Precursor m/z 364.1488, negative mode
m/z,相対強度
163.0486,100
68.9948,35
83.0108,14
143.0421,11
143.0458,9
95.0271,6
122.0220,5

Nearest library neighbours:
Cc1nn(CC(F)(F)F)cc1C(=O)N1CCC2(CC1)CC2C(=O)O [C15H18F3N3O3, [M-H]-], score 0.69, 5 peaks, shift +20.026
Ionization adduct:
[M+HCOO]-
Candidate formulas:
C14H20F3N3O2 (-0.5 ppm), C7H17F4N9O (+4.3 ppm), C20H18FN3 (+6.6 ppm); 30 CHNOPSFCl formulas within 10 ppm
Molecular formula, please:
C14H20F3N3O2
Groups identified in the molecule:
amide, methoxy, pyrazole, trifluoromethyl
Identify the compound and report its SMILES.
COC1(C(C)NC(=O)c2cn(CC(F)(F)F)nc2C)CCC1
Annotated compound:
N-[1-(1-methoxycyclobutyl)ethyl]-3-methyl-1-(2,2,2-trifluoroethyl)-1H-pyrazole-4-carboxamide
Which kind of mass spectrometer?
Bruker timsTOF Pro 2
Energy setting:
60 eV
Collision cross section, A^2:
181.5
